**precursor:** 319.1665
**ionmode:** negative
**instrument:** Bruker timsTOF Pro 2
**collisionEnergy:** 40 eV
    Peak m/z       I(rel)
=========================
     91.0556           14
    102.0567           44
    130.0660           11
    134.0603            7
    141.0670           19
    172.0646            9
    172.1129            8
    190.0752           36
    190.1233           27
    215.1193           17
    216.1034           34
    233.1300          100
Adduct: [M-H]-
Formula: C17H24N2O4
Smiles: Cc1cccc(C(=O)NC(C(=O)NCC(C)C(=O)O)C(C)C)c1
